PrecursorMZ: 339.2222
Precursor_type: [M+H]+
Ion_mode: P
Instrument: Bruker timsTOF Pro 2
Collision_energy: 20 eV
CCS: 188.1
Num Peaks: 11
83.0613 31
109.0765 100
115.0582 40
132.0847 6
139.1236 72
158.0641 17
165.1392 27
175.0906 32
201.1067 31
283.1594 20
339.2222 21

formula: C17H30N4OS
rdbe: 5
smiles: Cc1nn(C(C)(C)C)cc1C(C)NC(=O)NCC1(C)CCCS1
